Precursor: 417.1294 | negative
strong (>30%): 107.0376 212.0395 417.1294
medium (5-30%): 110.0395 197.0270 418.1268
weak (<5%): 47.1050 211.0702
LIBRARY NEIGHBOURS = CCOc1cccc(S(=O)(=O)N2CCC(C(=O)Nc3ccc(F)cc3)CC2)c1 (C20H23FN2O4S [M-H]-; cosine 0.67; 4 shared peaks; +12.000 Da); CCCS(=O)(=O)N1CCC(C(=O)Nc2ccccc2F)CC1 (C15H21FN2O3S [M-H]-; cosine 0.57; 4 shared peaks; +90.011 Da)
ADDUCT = [M-H]-
NEUTRAL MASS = 418.1363
FORMULA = C21H23FN2O4S
FRAGMENTS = 197.0270 C9H9O3S-; 110.0395 C6H5FN-; 107.0376 C6H5NO-
SMILES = O=C(Nc1ccc(F)cc1)C1CCN(S(=O)(=O)c2ccc(OC3CC3)cc2)CC1
INSTRUMENT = Bruker timsTOF Pro 2
COLLISION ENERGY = stepped 20/40/60 eV
CCS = 208.7
